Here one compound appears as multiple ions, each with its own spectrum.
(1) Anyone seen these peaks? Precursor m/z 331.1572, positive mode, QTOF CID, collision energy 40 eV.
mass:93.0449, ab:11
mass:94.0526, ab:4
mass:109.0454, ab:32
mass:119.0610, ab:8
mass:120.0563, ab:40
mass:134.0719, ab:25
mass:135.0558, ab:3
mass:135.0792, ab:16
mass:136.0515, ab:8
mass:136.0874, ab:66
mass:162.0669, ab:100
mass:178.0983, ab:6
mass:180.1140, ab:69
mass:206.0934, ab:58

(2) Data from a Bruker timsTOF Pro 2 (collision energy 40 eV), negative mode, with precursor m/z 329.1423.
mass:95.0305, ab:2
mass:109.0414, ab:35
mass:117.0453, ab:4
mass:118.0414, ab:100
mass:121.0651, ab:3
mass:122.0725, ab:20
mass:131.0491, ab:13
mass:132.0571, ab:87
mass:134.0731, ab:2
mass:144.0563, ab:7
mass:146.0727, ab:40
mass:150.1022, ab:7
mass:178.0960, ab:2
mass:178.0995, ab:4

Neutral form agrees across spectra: 330.1499 from 331.1572 as [M+H]+, 330.1496 from 329.1423 as [M-H]-.
1. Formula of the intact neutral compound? C17H19FN4O2
2. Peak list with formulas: from the [M+H]+ precursor, 206.0934 C10H12N3O2+; 136.0874 C7H10N3+; 109.0454 C7H6F+; 94.0526 C5H6N2+; 93.0449 C5H5N2+
3. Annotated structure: O=C(NCc1cccc(F)c1)Nc1cccnc1N1CCOCC1
4. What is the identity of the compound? 3-[(3-fluorophenyl)methyl]-1-[2-(morpholin-4-yl)pyridin-3-yl]urea
